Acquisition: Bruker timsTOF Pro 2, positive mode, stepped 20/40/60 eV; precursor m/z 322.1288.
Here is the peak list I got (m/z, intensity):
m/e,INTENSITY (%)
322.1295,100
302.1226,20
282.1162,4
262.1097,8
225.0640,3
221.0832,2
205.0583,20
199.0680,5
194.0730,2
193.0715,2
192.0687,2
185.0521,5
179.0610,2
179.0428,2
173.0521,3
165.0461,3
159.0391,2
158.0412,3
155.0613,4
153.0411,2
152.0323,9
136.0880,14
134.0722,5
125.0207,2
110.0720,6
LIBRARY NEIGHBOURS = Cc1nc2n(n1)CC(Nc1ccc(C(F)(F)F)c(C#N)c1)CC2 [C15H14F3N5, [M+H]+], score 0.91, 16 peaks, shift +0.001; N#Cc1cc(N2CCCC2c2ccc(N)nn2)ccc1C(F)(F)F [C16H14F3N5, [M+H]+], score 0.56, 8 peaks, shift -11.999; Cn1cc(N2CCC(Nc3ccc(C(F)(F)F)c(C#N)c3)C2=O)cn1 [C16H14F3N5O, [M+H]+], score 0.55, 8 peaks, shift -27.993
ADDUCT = [M+H]+
FORMULA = C15H14F3N5
NEUTRAL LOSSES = FH (hydrogen fluoride) to 302.1226
SMILES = Cc1nc2n(n1)CC(Nc1cc(C#N)ccc1C(F)(F)F)CC2
